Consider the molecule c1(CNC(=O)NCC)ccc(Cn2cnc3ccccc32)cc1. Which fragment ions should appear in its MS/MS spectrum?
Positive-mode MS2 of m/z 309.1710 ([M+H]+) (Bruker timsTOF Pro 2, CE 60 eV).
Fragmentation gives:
**above 30% of base peak** 77.0386 [C6H5+] 91.0543 [C7H7+] 93.0700 [C7H9+]
**5-30%** 80.0492 103.0543 [C8H7+] 105.0574 [C7H7N+] 118.0654 [C8H8N+] 119.0606 [C7H7N2+] 119.0733 [C8H9N+] 120.0811 [C8H10N+]
**below 5%** 79.0546 [C6H7+]
CCS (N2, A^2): 177.2
